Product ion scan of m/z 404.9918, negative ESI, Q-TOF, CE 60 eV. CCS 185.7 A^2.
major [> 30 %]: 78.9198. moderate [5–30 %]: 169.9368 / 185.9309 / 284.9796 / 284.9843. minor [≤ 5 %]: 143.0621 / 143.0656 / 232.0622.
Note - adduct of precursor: [M-H]-
Theoretical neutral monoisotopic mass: 405.9987
Provide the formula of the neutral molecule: C17H15BrN2O3S
Can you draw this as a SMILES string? CCOc1cc(S(=O)(=O)Nc2cnc3ccccc3c2)ccc1Br
